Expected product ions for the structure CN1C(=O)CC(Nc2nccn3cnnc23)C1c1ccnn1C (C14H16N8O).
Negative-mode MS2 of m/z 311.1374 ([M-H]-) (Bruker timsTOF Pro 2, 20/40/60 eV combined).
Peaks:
strong (>30%): 134.048 [C5H4N5-] 311.139 [C14H15N8O-]
medium (5-30%): 107.037 82.041
Ion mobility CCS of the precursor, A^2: 174.6
